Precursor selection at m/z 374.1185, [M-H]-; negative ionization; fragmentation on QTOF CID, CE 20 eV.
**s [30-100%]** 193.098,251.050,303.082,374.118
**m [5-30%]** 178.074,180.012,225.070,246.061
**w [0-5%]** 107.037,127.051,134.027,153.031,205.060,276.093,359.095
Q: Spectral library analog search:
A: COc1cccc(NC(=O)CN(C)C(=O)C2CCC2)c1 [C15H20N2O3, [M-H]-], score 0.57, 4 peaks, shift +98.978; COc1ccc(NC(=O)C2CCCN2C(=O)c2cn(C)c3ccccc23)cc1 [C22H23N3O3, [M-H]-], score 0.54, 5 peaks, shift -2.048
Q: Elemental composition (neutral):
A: C18H21N3O4S
Q: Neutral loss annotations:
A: CH3 (a methyl radical) to 359.095
Q: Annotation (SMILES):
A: COc1ccc(NC(=O)CN(C)C(=O)CNC(=O)c2ccc(C)s2)cc1
